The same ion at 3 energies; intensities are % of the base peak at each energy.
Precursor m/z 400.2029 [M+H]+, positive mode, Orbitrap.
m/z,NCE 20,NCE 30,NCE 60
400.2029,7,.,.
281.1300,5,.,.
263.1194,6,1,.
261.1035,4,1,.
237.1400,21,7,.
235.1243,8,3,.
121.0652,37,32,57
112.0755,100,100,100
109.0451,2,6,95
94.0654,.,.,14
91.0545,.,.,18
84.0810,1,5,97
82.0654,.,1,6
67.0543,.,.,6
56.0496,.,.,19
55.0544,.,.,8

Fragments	237.1400 C13H18FN2O+, 121.0652 C8H9O+, 112.0755 C6H10NO+, 109.0451 C7H6F+, 94.0654 C6H8N+, 91.0545 C7H7+, 84.0810 C5H10N+, 56.0496 C3H6N+
Formula	C22H26FN3O3
Smiles	COc1cccc(CNC(=O)N2CCC(C(=O)NCc3ccc(F)cc3)CC2)c1
